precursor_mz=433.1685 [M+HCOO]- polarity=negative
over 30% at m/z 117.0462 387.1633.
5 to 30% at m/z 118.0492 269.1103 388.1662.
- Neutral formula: C23H21FN4O
- Structure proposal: O=C(NCc1ccccc1)NC(Cn1cnc2ccccc21)c1ccc(F)cc1
- Instrument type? Bruker timsTOF Pro 2
- Collision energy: stepped 20/40/60 eV
- CCS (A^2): 206.4
